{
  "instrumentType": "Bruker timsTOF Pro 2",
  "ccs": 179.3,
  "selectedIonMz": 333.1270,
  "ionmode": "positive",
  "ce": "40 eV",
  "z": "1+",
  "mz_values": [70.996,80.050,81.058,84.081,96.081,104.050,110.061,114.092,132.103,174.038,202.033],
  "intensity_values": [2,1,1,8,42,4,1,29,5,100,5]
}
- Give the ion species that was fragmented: [M+H]+
- Provide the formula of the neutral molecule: C17H20N2O3S
- Report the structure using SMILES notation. C(C(=O)N1CCCC(O)(CO)C1)c1csc(-c2ccccc2)n1
- Chemical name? 1-[3-hydroxy-3-(hydroxymethyl)piperidin-1-yl]-2-(2-phenyl-1,3-thiazol-4-yl)ethan-1-one
